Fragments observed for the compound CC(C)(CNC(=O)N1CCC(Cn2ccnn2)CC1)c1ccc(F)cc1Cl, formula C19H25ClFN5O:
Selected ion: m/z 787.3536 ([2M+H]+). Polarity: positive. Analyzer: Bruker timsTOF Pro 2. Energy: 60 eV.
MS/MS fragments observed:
above 30% of base peak:
98.0966 [C6H12N+], 165.1026, 167.1292 [C8H15N4+], 193.1087 [C9H13N4O+]
5-30%:
97.0397 [C4H5N2O+], 139.1234 [C8H15N2+]
below 5%:
96.0809 [C6H10N+]
